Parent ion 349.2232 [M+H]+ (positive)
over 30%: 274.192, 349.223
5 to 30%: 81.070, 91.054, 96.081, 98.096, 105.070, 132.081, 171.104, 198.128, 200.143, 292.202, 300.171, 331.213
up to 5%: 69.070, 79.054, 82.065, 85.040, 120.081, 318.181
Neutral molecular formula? C18H28N4O3. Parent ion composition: C18H29N4O3+. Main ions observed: 331.213 C18H27N4O2+, 292.202 C16H26N3O2+, 274.192 C16H24N3O+, 200.143 C14H18N+, 171.104 C12H13N+, 105.070 C8H9+, 98.096 C6H12N+, 81.070 C6H9+. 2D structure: c1ccccc1C(O)CN1CCC(CNC(=O)CNC(=O)NC)CC1. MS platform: Orbitrap ID-X, MSn scans merged into one pseudo-MS2. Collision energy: merged NCE 15/20/30/40/60.
